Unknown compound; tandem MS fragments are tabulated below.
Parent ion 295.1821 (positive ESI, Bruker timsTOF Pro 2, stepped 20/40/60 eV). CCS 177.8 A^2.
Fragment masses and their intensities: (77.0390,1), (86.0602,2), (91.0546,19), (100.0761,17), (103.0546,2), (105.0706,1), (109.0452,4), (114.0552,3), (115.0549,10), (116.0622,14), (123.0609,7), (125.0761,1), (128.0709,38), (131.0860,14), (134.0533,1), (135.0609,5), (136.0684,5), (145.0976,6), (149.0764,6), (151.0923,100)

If [M+H]+ is correct, the neutral compound is 295.1821 - 1.0073 = 294.1748 Da.
A 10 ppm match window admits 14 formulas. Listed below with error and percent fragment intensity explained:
C16H23FN2O2 +1.6 ppm, 100%
C13H24F2N2O3 -2.3 ppm, 26%
C19H22N2O +5.5 ppm, 31%
C16H26N2OS -6.0 ppm, 31%
C9H20F2N8O +6.8 ppm, 62%
The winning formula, C16H23FN2O2, shows a +1.6 ppm deviation and RDBE 6.
Top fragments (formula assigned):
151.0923 C10H12F+, loss of C6H12N2O2
131.0860 C10H11+, loss of C6H13FN2O2
128.0709 C6H10NO2+, loss of C10H14FN
123.0609 C8H8F+, loss of C8H16N2O2
116.0622 C9H8+, loss of C7H16FN2O2
100.0761 C5H10NO+, loss of C11H14FNO
91.0546 C7H7+, loss of C9H17FN2O2; benzyl/tropylium
Fragments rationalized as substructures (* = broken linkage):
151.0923 *C(C)c1cc(C)c(F)c(C)c1
131.0860 *c1c(C)cc(C(*)C)cc1C
128.0709 *C(=O)CCCC(=O)NC
123.0609 *c1cc(C)c(F)c(C)c1
The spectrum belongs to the C16H23FN2O2 compound CNC(=O)CCCC(=O)NC(C)c1cc(C)c(F)c(C)c1.
Some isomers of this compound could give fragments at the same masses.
